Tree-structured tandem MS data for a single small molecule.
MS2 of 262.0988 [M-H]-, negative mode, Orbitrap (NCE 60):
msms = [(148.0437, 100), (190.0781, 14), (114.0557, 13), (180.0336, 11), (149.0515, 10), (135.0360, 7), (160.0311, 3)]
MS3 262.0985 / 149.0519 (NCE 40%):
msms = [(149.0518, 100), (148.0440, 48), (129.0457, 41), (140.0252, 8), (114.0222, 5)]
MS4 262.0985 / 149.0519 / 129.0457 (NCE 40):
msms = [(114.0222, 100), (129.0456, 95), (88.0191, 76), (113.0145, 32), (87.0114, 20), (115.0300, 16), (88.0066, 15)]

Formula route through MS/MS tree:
C13H13FN3O2-, minus C5H7NO2 gives C8H6FN2-, minus FH gives C8H5N2-
Formula	C13H14FN3O2
Smiles	O=C(O)C1CCCN1Cc1nc2c(F)cccc2[nH]1
